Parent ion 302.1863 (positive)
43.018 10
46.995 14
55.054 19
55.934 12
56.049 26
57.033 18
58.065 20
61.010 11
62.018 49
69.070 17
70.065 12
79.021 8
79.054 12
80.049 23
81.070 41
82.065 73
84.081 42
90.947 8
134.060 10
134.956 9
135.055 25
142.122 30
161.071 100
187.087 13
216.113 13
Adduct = [M+H]+
Neutral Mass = 301.1790
Formula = C17H23N3O2
Precursor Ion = C17H24N3O2+
Fragments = 161.071 C9H9N2O+, 142.122 C8H16NO+, 135.055 C7H7N2O+, 84.081 C5H10N+, 82.065 C5H8N+, 81.070 C6H9+, 80.049 C5H6N+, 56.049 C3H6N+
Rdbe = 8
Groups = tertiary amine; benzene ring; piperazine
Smiles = c1ccc2oc(N3CCN(CC4CCCOC4)CC3)nc2c1
Instrument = Orbitrap ID-X
Collision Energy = 60% (normalized)
